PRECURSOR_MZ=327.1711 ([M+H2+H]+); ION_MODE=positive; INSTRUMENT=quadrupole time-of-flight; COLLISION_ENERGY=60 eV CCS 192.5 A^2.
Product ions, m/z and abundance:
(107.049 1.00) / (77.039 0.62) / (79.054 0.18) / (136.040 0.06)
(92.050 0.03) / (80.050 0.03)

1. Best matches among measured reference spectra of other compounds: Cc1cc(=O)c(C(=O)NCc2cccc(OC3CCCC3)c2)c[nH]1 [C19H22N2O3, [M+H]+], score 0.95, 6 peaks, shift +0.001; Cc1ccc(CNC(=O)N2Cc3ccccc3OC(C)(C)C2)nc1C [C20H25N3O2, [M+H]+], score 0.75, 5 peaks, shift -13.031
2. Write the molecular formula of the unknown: C19H20N2O3
3. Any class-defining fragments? 77.039 = phenyl
4. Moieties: amide, benzene ring, furan
5. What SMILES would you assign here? c1cocc1C(=O)NCC(=O)N1CC2(CCCC2)c2ccccc21
